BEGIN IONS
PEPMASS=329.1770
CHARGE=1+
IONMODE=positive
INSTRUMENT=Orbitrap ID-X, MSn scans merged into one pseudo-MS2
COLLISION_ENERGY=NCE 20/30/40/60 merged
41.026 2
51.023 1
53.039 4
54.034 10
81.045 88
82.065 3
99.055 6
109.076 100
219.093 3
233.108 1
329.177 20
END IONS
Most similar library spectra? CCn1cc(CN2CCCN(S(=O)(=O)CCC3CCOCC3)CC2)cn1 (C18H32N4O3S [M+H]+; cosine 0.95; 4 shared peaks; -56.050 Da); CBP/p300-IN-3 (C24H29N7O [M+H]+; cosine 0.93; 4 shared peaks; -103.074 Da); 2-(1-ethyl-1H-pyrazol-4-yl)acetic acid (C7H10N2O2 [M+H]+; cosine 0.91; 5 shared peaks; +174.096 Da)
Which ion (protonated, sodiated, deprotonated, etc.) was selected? [M+H]+
Candidate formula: C18H21FN4O
Write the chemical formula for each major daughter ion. 219.093 C12H12FN2O+; 109.076 C6H9N2+; 81.045 C4H5N2+; 54.034 C3H4N+; 53.039 C4H5+
Canonical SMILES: C1CN(Cc2ccnn2CC)CCC1c1noc2cc(F)ccc12
